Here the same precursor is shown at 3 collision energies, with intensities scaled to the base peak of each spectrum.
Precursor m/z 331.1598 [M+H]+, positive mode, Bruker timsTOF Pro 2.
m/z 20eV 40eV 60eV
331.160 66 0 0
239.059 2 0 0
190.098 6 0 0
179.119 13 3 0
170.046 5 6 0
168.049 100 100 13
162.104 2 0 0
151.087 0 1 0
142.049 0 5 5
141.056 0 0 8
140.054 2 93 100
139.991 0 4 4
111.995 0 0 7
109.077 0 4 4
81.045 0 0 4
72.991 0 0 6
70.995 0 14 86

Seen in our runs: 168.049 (C8H10NOS+) tops the low-energy scan, 140.054 (C7H10NS+) tops the high-energy scan.
For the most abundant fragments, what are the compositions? 168.049 C8H10NOS+; 140.054 C7H10NS+
MolecularFormula: C17H22N4OS
Can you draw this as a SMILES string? CCCc1nc(C)c(C(=O)N2CCN(c3ccccn3)CC2)s1
